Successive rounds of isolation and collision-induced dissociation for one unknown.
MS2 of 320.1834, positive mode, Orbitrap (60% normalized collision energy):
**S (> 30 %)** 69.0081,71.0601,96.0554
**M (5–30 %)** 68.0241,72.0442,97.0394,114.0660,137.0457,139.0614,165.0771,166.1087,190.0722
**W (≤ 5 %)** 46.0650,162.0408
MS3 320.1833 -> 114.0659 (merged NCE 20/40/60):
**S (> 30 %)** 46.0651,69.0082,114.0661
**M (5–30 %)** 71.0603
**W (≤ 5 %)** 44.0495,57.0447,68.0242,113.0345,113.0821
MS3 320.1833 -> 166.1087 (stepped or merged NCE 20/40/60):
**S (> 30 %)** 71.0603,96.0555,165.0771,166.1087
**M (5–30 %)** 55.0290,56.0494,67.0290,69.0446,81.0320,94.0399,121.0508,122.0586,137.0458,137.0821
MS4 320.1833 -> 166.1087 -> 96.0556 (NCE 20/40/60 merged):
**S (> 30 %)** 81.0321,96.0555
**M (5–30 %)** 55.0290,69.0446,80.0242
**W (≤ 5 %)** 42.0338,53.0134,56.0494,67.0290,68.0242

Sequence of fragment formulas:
C14H22N7O2+ -(C7H10N2O2)-> C7H12N5+
Adduct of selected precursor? [M+H]+. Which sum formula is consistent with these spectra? C14H21N7O2. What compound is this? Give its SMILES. CCCOc1ccc(Oc2nc(NCC)nc(N(C)C)n2)nn1.
